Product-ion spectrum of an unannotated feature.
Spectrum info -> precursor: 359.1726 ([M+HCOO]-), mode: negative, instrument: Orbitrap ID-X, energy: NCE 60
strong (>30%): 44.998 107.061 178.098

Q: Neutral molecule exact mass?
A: 314.1743
Q: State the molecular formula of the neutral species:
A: C17H22N4O2
Q: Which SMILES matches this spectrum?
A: CCOc1ncccc1CNC(=O)C1CCc2nc(C)[nH]c2C1
